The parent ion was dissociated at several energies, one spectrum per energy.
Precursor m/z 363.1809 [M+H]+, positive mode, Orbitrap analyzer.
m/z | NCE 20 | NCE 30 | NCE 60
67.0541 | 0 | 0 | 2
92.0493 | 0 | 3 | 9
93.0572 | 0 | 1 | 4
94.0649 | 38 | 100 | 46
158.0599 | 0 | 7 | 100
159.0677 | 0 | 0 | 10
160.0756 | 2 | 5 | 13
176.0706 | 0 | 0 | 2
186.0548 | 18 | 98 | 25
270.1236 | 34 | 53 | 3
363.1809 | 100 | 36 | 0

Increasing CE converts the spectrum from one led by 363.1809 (C21H23N4O2+) to one led by 158.0599 (C10H8NO+).
Which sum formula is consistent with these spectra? C21H22N4O2. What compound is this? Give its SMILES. COc1ccc2nccc(C(=O)N3CCN(Cc4cccnc4)CC3)c2c1.
